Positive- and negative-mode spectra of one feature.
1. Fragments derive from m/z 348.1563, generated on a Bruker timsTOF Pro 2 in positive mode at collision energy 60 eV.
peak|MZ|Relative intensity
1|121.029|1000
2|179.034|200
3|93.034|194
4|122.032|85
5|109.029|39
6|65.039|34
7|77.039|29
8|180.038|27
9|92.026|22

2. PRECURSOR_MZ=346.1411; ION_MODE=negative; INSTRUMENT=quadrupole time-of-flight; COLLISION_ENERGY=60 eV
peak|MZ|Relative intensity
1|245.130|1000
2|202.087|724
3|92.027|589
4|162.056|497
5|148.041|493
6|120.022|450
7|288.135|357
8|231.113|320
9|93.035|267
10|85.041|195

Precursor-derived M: 347.1490 from 348.1563 as [M+H]+; 347.1484 from 346.1411 as [M-H]-.
Formula	C17H21N3O5
Fragments	from the [M-H]- precursor, 288.135 C15H18N3O3-, 245.130 C14H17N2O2-, 202.087 C12H12NO2-, 162.056 C9H8NO2-, 148.041 C8H6NO2-
Smiles	O=C(O)COc1ccc(C(=O)N2CCCC(N3CCNC3=O)C2)cc1
